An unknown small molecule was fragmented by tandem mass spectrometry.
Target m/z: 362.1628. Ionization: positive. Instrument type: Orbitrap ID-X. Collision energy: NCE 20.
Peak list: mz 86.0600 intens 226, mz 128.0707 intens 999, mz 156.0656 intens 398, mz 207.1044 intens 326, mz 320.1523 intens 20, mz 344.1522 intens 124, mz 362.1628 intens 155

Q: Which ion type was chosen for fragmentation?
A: [M+H]+
Q: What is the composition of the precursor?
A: C17H21FN5O3+
Q: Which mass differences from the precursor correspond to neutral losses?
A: H2O (water) to 344.1522
Q: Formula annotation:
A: C17H20FN5O3
Q: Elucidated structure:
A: CC(=O)N1CC(O)CC1C(=O)Nc1nnn(Cc2ccccc2F)c1C
